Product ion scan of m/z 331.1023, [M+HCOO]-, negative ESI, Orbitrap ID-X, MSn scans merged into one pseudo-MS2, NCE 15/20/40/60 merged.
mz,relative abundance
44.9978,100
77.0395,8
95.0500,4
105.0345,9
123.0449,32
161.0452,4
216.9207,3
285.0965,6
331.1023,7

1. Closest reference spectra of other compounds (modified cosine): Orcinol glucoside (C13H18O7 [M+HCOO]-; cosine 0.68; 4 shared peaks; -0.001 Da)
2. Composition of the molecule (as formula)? C13H18O7
3. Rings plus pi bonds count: 5
4. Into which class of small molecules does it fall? Carbohydrates and carbohydrate conjugates
5. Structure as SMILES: OCc1ccc(OC2OC(CO)C(O)C(O)C2O)cc1
6. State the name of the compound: Gastrodin
7. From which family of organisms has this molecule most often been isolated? Orchidaceae
